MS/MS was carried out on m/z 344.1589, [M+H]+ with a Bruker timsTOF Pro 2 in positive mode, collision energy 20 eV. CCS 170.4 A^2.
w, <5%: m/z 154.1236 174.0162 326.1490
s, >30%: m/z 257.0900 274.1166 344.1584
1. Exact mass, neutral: 343.1508
2. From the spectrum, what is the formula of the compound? C16H20F3N3O2
3. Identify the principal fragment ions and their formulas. 274.1166 C12H15F3N3O+; 257.0900 C12H12F3N2O+; 174.0162 C7H3F3NO+
4. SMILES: CC(C)C(=O)NC1CCCN(C(=O)c2cccnc2C(F)(F)F)C1
